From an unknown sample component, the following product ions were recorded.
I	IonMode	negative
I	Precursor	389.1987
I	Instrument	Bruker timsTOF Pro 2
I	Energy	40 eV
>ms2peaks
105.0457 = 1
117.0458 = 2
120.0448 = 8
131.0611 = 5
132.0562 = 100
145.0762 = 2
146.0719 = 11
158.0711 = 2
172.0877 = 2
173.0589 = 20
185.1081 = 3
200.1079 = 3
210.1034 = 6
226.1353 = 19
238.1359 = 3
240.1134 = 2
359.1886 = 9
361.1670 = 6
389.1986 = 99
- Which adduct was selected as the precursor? [M-H]-
- MONOISOTOPIC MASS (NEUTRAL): 390.2056
- Any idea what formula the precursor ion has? C23H25N4O2-
- Annotate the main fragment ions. 359.1886 C22H23N4O-; 226.1353 C14H16N3-; 173.0589 C11H9O2-; 146.0719 C8H8N3-; 132.0562 C7H6N3-
- Looking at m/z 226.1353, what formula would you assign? C14H16N3-
- What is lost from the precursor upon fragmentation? CH2O (formaldehyde) to 359.1886
- Which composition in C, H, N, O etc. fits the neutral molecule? C23H26N4O2
- Degree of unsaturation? 13
- Groups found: amide, aniline nitrogen, nitrile, benzene ring, pyridine, piperidine
- Compound: rac-2-{[(2R,3S)-2-(1-benzoylpiperidin-4-yl)oxolan-3-yl]amino}-6-methylpyridine-3-carbonitrile
- SMILES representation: Cc1ccc(C#N)c(NC2CCOC2C2CCN(C(=O)c3ccccc3)CC2)n1
